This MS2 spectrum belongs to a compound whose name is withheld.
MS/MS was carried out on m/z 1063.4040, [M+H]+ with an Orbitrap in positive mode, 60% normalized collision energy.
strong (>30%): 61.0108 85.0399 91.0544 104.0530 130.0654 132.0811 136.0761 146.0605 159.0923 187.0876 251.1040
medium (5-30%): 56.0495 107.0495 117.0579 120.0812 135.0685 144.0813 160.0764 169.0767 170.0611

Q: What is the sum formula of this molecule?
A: C49H62N10O13S2
Q: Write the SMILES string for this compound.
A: CSCCC(NC(=O)C(Cc1ccc(O)cc1)NC(=O)C(N)CC(=O)O)C(=O)NCC(=O)NC(Cc1c[nH]c2ccccc12)C(=O)NC(CCSC)C(=O)NC(CC(=O)O)C(=O)NC(Cc1ccccc1)C(N)=O
